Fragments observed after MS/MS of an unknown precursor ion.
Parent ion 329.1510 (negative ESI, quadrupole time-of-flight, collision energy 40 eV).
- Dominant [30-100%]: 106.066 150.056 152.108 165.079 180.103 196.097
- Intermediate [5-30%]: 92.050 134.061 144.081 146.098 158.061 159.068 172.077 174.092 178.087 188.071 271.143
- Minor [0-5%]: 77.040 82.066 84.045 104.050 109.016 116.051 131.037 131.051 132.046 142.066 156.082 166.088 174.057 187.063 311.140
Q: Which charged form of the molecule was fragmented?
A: [M-H]-
Q: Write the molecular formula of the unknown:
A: C18H22N2O4
Q: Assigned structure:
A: O=C(O)CN(C(=O)C1CC(=O)N(C2CCCC2)C1)c1ccccc1
